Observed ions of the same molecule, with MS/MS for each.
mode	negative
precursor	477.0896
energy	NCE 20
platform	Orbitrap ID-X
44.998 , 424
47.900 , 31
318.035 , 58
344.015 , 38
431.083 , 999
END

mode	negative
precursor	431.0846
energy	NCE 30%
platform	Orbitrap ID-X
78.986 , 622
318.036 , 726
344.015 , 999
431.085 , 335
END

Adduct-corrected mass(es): 432.0914 from 477.0896 as [M+HCOO]-; 432.0919 from 431.0846 as [M-H]-.
Proposed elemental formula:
C21H21ClN2O4S
Which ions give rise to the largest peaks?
from the [M-H]- precursor, 344.015 C17H11ClNO3S-; 318.036 C16H13ClNO2S-; 78.986 CH3O2S-
In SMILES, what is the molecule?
S(=O)(=O)(CC(=O)N1CCOCC1)c1cn(Cc2ccc(Cl)cc2)c2ccccc12
